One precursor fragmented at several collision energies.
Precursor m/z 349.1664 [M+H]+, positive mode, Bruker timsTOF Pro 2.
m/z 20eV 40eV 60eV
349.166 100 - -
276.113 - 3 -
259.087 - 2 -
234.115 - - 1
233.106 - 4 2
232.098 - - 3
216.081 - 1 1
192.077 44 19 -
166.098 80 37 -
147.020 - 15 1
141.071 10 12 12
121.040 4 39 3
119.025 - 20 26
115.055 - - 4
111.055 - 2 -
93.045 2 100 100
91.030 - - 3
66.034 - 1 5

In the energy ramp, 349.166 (C20H21N4O2+) starts as the base peak and 93.045 (C5H5N2+) ends as it.
{"fragments": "192.077 C9H10N3O2+; 166.098 C8H12N3O+; 147.020 C7H3N2O2+; 141.071 C11H9+; 121.040 C6H5N2O+; 119.025 C6H3N2O+; 93.045 C5H5N2+", "formula": "C20H20N4O2", "smiles": "CN(C)C(=O)c1cc(NC(=O)NCc2ccc3ccccc3c2)ccn1"}
